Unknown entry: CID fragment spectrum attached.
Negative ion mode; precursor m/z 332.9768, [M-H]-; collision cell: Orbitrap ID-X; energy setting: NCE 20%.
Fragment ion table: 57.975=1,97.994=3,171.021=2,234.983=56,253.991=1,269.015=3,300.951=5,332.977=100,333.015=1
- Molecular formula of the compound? C11H11ClN2O4S2
- Substructures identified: methoxy; sulfonamide; benzene ring; thiazole; aryl chloride
- Proposed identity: 4-chloro-2,5-dimethoxy-N-(1,3-thiazol-2-yl)benzenesulfonamide
- Assigned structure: COc1cc(S(=O)(=O)Nc2nccs2)c(OC)cc1Cl
